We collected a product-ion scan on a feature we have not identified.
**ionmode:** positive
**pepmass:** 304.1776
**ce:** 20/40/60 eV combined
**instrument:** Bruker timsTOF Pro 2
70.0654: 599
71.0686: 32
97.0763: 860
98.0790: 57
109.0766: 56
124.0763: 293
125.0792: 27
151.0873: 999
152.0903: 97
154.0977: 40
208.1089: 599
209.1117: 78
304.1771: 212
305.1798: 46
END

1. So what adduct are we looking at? [M+H]+
2. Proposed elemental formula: C15H21N5O2
3. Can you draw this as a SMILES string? Cc1cc(C)n(CCC(=O)N2CCCC2c2noc(C)n2)n1
